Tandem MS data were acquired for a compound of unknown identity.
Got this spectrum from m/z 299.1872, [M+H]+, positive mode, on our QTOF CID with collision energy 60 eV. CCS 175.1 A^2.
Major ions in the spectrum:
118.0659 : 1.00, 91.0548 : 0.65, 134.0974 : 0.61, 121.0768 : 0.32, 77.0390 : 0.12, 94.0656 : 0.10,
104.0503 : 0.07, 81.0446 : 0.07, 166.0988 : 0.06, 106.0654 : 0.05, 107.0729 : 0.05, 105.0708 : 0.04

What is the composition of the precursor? C17H23N4O+
Can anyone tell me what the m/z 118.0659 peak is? C8H8N+
Which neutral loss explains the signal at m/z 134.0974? C8H11N3O
Identify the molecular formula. C17H22N4O
Which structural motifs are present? amide, aniline nitrogen, benzene ring, imidazole
Elucidated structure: CN(C)c1ccccc1CNC(=O)C1CCn2cncc2C1
